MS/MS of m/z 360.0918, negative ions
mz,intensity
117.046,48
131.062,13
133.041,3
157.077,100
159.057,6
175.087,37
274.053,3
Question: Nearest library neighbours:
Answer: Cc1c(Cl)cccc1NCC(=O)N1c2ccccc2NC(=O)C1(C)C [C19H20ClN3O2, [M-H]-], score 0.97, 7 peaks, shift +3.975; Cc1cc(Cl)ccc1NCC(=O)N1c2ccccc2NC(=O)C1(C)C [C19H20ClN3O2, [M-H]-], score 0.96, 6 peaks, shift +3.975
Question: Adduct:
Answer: [M-H]-
Question: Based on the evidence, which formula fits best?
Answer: C18H17ClFN3O2
Question: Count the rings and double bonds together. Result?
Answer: 11
Question: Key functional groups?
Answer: amide, lactam, aniline nitrogen, benzene ring, aryl fluoride, aryl chloride
Question: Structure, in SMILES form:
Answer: CC1(C)C(=O)Nc2ccccc2N1C(=O)CNc1ccc(F)c(Cl)c1
Question: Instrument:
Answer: Bruker timsTOF Pro 2
Question: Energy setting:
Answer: 40 eV
Question: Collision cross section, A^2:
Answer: 185.1
